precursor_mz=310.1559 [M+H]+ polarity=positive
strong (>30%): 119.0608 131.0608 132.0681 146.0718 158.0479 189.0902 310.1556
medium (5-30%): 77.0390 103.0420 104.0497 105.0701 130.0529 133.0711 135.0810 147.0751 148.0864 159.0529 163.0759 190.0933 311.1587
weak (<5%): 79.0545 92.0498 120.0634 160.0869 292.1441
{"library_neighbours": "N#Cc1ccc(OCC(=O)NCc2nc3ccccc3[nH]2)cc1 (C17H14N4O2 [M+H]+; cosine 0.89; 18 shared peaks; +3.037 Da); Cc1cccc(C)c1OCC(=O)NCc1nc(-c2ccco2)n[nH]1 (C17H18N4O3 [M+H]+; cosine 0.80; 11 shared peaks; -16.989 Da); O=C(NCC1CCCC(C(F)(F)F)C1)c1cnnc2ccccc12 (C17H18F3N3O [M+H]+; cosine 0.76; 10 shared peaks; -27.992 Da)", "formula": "C18H19N3O2", "precursor_ion": "C18H20N3O2+", "fragments": "158.0479 C9H6N2O+; 146.0718 C8H8N3+; 131.0608 C8H7N2+", "smiles": "Cc1cccc(C)c1OCC(=O)NCc1nc2ccccc2[nH]1", "instrument": "Bruker timsTOF Pro 2", "collision_energy": "20/40/60 eV combined", "ccs": "181.1"}
